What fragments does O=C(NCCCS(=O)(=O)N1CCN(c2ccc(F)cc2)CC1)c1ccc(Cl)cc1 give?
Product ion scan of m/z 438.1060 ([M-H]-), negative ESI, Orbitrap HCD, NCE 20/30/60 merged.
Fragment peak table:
41.9980 5 CNO-
63.9619 26 O2S-
64.9697 92 HO2S-
124.0560 3
154.0058 62
179.0978 3
194.0372 3
210.0322 17
243.0603 100
257.9996 29 C10H9ClNO3S-
438.1078 13 C20H22ClFN3O3S-
